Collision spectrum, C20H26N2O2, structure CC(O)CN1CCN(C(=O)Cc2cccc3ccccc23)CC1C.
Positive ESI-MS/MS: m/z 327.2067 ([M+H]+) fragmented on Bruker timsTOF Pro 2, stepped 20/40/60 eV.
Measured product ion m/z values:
{"mass_to_charge": [84.0809, 98.0968, 102.0917, 115.0549, 141.0706, 141.1395, 159.1500, 181.1019, 212.1077, 252.1386, 270.1493, 284.1642, 309.1965, 327.2074], "i": [100, 21, 78, 141, 1000, 63, 234, 25, 46, 211, 148, 39, 28, 983], "label": ["C5H10N+", "C6H12N+", "C5H12NO+", "", "C11H9+", "C8H17N2+", "C8H19N2O+", "", "C14H14NO+", "C17H18NO+", "C17H20NO2+", "C18H22NO2+", "C20H25N2O+", "C20H27N2O2+"]}
